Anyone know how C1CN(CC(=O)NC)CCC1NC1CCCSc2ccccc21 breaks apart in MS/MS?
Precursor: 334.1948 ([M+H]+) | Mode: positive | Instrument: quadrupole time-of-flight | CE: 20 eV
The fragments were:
DOMINANT, >30%: m/z 334.196 [C18H28N3OS+]; 172.145 [C8H18N3O+]; 163.059 [C10H11S+]
INTERMEDIATE, 5-30%: m/z 165.054; 155.119 [C8H15N2O+]; 135.027 [C8H7S+]
Collision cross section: 177.0
